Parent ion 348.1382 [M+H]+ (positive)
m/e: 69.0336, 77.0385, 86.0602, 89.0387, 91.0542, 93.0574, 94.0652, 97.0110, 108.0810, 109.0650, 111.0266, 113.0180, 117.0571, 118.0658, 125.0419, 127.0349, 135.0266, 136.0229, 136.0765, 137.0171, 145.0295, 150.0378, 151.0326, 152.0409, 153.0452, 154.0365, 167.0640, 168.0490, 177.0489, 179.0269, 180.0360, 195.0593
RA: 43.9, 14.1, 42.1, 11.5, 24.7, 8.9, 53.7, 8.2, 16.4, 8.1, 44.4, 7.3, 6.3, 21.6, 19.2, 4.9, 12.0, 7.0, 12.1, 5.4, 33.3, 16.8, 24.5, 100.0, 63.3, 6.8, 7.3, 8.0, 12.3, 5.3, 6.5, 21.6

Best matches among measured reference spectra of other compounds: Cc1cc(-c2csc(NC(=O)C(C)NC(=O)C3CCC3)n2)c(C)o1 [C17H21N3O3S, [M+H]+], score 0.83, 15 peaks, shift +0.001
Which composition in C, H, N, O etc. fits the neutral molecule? C17H21N3O3S
Notes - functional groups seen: amide; furan; thiazole
Give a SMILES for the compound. Cc1cc(-c2csc(NC(=O)CCCNC(=O)C3CC3)n2)c(C)o1
Which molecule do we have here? 4-(cyclopropylformamido)-N-[4-(2,5-dimethylfuran-3-yl)-1,3-thiazol-2-yl]butanamide
Which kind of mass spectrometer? Bruker timsTOF Pro 2
Collision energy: 60 eV
CCS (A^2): 184.9
